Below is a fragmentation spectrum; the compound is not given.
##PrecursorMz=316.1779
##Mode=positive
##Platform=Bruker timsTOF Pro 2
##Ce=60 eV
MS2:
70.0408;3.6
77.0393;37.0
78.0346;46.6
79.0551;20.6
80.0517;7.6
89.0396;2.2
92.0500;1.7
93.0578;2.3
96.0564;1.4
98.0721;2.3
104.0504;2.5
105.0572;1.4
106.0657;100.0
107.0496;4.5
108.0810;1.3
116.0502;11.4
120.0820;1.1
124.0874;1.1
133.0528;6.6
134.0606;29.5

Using [M+H]+, the arithmetic 316.1779 - 1.0073 gives 315.1706 Da for M.
Of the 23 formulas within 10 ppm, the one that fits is C16H21N5O2 (+3.5 ppm, RDBE 9).
Peak-by-peak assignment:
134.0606 C8H8NO+, loss of C8H14N4O
133.0528 C6H5N4+, loss of C10H17NO2
116.0502 C8H6N+, loss of C8H16N4O2
106.0657 C7H8N+, loss of C9H14N4O2
80.0517 C5H6N+, loss of C11H16N4O2
78.0346 C5H4N+, loss of C11H18N4O2
77.0393 C6H5+, loss of C10H17N5O2
Match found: C16H21N5O2 / C(C)n1cnnc1C1CN(C(=O)c2ccncc2CC)CCO1
